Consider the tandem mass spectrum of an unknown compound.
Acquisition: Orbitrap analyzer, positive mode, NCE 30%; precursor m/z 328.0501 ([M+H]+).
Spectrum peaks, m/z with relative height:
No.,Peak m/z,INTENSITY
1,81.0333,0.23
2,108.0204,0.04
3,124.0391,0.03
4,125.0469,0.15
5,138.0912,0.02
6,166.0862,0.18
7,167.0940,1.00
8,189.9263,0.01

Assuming [M+H]+, what neutral mass results? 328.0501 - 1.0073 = 327.0428 Da.
Considering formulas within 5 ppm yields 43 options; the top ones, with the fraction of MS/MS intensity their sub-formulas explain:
C15H15Cl2NO3 -0.2 ppm, 99%
C14H15ClNO4P +0.3 ppm, 99%
C9H12F2N3O6P -1.1 ppm, 99%
Rather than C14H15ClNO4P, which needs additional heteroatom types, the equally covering C15H15Cl2NO3 is selected (-0.2 ppm, RDBE 8).
Diagnostic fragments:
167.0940 C9H13NO2+, loss of C6H3Cl2O
166.0862 C9H12NO2+, loss of C6H4Cl2O
125.0469 C6H7NO2+, loss of C9H9Cl2O
124.0391 C6H6NO2+, loss of C9H10Cl2O
81.0333 C5H5O+, loss of C10H11Cl2NO2
Bond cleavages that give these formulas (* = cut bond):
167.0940 *Cc1ccc(C(=O)NC(C)C)o1
166.0862 *Cc1ccc(C(=O)NC(C)C)o1
125.0469 *Cc1ccc(C(=O)N*)o1
124.0391 *Cc1ccc(C(=O)N*)o1
Verdict: CC(C)NC(=O)c1ccc(COc2cc(Cl)ccc2Cl)o1 (formula C15H15Cl2NO3).
